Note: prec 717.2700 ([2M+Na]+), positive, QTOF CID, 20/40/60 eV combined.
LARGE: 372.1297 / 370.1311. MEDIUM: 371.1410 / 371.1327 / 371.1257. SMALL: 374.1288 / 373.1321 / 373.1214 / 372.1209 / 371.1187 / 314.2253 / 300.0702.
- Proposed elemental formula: C18H22ClN3O2
